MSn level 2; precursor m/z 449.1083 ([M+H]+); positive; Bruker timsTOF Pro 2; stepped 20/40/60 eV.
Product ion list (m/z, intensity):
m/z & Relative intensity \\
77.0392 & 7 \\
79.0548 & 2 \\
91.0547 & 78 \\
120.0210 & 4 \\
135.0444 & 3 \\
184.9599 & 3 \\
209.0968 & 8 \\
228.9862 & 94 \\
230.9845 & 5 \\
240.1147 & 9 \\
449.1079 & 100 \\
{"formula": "C21H25BrN2O4", "smiles": "COc1cc(CNC(=O)C2(O)CCN(Cc3ccccc3)C2)cc(Br)c1OC"}
